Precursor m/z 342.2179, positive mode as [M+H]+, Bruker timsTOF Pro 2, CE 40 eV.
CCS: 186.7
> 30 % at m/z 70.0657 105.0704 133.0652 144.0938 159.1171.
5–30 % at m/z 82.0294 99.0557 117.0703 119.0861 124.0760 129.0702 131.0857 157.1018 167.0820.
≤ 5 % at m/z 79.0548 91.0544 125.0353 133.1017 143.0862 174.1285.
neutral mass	341.2103
diagnostic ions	70.0657 = pyrrolinium (proline/pyrrolidine immonium)
formula	C20H27N3O2
rdbe	9
smiles	Cc1ccc(C)c(C2CCCN2C(=O)NCc2cc(C(C)C)no2)c1
